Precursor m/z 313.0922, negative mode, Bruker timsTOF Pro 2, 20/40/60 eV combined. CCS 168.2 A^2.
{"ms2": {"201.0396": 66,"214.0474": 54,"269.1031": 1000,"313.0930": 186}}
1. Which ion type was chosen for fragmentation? [M-H]-
2. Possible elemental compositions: C15H17ClF2N2O (-0.9 ppm), C13H13F3N4O2 (+1.3 ppm), C18H16ClFN2 (+2.8 ppm), C12H17F3O6 (+5.6 ppm); 55 CHNOPSFCl formulas within 10 ppm
3. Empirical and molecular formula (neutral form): C13H13F3N4O2
4. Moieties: carboxylic acid; piperidine; pyrazole; trifluoromethyl
5. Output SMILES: O=C(O)C1CCCN(c2nccn3nc(C(F)(F)F)cc23)C1
